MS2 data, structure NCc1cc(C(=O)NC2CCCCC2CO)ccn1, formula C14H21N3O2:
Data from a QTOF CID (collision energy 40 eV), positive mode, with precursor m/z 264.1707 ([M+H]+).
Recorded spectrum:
BIG PEAKS: [80.0500 [C5H6N+], 92.0500 [C6H6N+], 120.0448 [C7H6NO+], 135.0556 [C7H7N2O+]]
MID-SIZE PEAKS: [65.0394 [C5H5+], 79.0548 [C6H7+], 93.0705 [C7H9+], 95.0861 [C7H11+], 107.0608 [C6H7N2+], 108.0448 [C6H6NO+], 110.0968 [C7H12N+], 117.0452 [C7H5N2+], 119.0368 [C7H5NO+], 136.0397, 152.0822 [C7H10N3O+], 153.0665]
CCS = 168.1
